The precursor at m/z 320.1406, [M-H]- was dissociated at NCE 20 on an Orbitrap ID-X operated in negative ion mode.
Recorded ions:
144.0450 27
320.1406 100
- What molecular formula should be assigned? C19H19N3O2
- Note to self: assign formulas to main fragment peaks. 144.0450 C9H6NO-
- Detected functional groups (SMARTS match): amide, aniline nitrogen, benzene ring, pyridine
- Write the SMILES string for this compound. CN(CCNC(=O)c1cc(=O)[nH]c2ccccc12)c1ccccc1
